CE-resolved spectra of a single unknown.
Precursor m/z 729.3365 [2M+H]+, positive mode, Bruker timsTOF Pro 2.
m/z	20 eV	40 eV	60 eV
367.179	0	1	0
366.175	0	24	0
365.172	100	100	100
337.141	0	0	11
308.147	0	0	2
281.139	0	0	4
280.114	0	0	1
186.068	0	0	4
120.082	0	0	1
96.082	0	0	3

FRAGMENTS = 365.172 C19H21N6O2+, 337.141 C17H17N6O2+
FORMULA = C19H20N6O2
SMILES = Cc1nnc(C23CCC2CCN3C(=O)Cc2ccc(-n3cnnc3)cc2)o1
